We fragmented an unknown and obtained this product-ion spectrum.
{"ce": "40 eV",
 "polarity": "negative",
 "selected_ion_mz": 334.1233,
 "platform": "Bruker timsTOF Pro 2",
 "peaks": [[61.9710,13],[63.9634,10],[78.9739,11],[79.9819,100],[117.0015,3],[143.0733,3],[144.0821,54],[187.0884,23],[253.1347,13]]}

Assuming [M-H]-, subtracting the adduct gives 334.1233 + 1.0073 = 335.1306 Da for the neutral.
The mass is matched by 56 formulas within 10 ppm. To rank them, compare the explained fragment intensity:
C16H21N3O3S +0.6 ppm, 100%
C13H22FN3O4S -2.8 ppm, 100%
C10H22N7O2PS +3.7 ppm, 100%
Tie-break: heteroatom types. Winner C16H21N3O3S (+0.6 ppm, RDBE 8); runner-up C13H22FN3O4S needs more element kinds.
Key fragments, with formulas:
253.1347 C16H17N2O-, loss of H3NO2S
187.0884 C11H11N2O-, loss of C5H9NO2S
144.0821 C10H10N-, loss of C6H10N2O3S
117.0015 C4H5O2S-, loss of C12H15N3O
79.9819 H2NO2S-, loss of C16H18N2O
78.9739 HNO2S-, loss of C16H19N2O
63.9634 O2S-, loss of C16H20N3O
61.9710 NOS-, loss of C16H20N2O2
Fragmentation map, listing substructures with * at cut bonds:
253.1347 *CC1CCCN1C(=O)c1cc2c(C)c(C)ccc2[nH]1
187.0884 *N(*)C(=O)c1cc2c(C)c(C)ccc2[nH]1
144.0821 *c1cc2c(C)c(C)ccc2[nH]1
79.9819 *S(N)(=O)=O
Everything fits [1-(4,5-dimethyl-1H-indole-2-carbonyl)pyrrolidin-2-yl]methanesulfonamide, C16H21N3O3S, SMILES Cc1ccc2[nH]c(C(=O)N3CCCC3CS(N)(=O)=O)cc2c1C.
